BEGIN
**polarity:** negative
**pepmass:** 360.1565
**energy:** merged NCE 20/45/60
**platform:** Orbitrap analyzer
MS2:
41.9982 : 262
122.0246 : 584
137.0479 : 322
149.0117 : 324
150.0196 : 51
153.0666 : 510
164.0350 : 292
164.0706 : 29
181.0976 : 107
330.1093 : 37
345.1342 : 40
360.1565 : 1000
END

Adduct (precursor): [M-H]-. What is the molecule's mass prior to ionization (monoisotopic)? 361.1638. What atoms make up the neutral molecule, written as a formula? C18H23N3O5. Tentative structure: O=C1NC2(CCCC2)C(=O)N1C(C)C(=O)Nc1ccc(OC)c(OC)c1.
